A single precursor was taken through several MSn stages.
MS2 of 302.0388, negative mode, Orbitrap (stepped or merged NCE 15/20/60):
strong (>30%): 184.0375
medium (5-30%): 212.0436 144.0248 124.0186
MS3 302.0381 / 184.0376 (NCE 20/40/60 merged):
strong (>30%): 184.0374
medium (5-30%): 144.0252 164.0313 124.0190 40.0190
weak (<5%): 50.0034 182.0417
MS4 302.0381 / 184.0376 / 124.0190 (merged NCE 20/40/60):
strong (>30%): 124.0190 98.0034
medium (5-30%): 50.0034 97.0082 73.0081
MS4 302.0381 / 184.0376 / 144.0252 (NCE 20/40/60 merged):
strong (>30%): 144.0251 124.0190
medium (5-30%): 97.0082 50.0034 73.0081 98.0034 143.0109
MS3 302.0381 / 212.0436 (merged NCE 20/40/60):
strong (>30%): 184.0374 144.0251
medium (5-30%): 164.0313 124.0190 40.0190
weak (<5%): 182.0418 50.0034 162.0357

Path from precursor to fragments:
C11H7F3N3O4-, minus C2H2O4 gives C9H5F3N3-
Which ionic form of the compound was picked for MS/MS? [M+HCOO]-. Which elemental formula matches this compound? C10H6F3N3O2. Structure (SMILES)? O=C(O)c1cn(-c2cccc(C(F)(F)F)c2)nn1.
